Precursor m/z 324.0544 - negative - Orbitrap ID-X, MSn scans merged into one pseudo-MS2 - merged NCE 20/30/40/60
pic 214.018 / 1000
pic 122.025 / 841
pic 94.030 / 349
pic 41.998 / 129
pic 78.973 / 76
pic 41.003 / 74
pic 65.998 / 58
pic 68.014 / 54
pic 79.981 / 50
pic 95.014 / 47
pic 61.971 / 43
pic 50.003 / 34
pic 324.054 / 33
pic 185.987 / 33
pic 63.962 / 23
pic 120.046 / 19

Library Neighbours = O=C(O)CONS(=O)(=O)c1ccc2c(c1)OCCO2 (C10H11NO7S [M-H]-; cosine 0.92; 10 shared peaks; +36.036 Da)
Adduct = [M-H]-
Formula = C14H15NO6S
Smiles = O=C(O)C1C=CC(NS(=O)(=O)c2ccc3c(c2)OCCO3)C1
